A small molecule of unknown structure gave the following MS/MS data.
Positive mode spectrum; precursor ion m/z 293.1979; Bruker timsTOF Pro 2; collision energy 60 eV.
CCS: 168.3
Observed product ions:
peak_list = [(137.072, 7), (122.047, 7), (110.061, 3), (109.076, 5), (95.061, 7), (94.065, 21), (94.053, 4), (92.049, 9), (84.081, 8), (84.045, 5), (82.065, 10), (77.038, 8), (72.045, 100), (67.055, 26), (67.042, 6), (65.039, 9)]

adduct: [M+H]+
formula: C15H24N4O2
smiles: CN(C)C(=O)N1CCC(c2nc(C3CC3(C)C)no2)CC1
name: 4-[3-(2,2-dimethylcyclopropyl)-1,2,4-oxadiazol-5-yl]-N,N-dimethylpiperidine-1-carboxamide
